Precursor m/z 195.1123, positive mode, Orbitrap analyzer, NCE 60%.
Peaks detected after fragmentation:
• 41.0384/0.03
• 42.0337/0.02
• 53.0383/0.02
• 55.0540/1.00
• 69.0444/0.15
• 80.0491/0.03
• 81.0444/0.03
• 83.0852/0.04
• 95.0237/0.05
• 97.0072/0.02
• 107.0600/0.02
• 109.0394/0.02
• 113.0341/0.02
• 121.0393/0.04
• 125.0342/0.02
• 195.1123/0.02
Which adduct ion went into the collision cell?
[M+H]+
Main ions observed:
121.0393 C6H5N2O+, 95.0237 C4H3N2O+, 83.0852 C6H11+, 69.0444 C3H5N2+, 55.0540 C4H7+, 41.0384 C3H5+
Write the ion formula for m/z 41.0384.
C3H5+
Formula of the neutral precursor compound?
C10H14N2O2
Hydrogen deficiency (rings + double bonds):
5
Structural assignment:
C1CCCCC1c1[nH]ncc1C(=O)O
